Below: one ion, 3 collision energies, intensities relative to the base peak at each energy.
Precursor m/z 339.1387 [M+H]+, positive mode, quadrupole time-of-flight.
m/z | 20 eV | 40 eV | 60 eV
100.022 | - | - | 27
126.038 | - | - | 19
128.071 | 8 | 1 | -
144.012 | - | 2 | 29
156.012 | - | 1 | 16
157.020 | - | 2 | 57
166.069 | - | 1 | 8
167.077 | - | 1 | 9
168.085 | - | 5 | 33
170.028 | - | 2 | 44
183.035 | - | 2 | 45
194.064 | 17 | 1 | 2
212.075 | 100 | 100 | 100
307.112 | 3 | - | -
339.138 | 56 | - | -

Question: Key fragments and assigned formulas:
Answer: 212.075 C10H14NO2S+, 194.064 C10H12NOS+, 183.035 C8H9NO2S+, 170.028 C7H8NO2S+, 168.085 C9H14NS+, 157.020 C6H7NO2S+, 156.012 C6H6NO2S+, 144.012 C5H6NO2S+
Question: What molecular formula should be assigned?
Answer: C16H22N2O4S
Question: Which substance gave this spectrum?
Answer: 1-(methoxycarbonyl)pyrrolidin-3-yl 2-cyclopentyl-4-methyl-1,3-thiazole-5-carboxylate
Question: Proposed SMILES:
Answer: C1CCCC1c1nc(C)c(C(=O)OC2CCN(C(=O)OC)C2)s1
